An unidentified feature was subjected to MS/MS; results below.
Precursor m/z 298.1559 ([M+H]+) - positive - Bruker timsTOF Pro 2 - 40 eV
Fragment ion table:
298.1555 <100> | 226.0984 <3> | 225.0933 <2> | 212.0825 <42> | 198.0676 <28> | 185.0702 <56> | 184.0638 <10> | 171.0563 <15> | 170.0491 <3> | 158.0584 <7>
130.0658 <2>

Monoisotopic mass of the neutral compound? 297.1477. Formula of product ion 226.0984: C13H12N3O+. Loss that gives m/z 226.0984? C4H8O. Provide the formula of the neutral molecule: C17H19N3O2. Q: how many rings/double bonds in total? 10. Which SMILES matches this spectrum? O1CCN(c2ncnc3c2oc2ccccc23)CC1C(C)C. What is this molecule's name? 6-[2-(propan-2-yl)morpholin-4-yl]-8-oxa-3,5-diazatricyclo[7.4.0.0,2,7]trideca-1(9),2(7),3,5,10,12-hexaene.
